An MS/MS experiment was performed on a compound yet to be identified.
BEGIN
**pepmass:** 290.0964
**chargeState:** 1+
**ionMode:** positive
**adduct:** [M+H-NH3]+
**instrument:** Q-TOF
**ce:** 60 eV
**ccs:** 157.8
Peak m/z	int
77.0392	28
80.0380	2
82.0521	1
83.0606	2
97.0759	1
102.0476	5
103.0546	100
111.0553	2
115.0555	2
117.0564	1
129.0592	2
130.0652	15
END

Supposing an [M+H-NH3]+ ion, M works out to 290.0964 + 16.0193 = 306.1157 Da.
Candidates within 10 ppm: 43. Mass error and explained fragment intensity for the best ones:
C12H12F2N8 +1.2 ppm, 100%
C14H18N4O2S +2.0 ppm, 100%
C9H13F3N8O -2.5 ppm, 100%
C11H17ClF2N6 -4.8 ppm, 100%
C9H19ClN8S +4.8 ppm, 100%
Candidates C14H18N4O2S and C12H12F2N8 share identical fragment coverage; final call C14H18N4O2S (+2.0 ppm, RDBE 8).
Given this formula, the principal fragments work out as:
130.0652 C9H8N+, loss of C5H8N2O2S
103.0546 C8H7+, loss of C6H9N3O2S
102.0476 C8H6+, loss of C6H10N3O2S
77.0392 C6H5+, loss of C8H11N3O2S; phenyl
Give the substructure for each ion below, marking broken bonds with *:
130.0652 *C1Cc2ccccc2C1N
77.0392 *c1ccccc1*
Confirmed: Cc1cnn(C)c1S(=O)(=O)NC1Cc2ccccc2C1N (C14H18N4O2S).
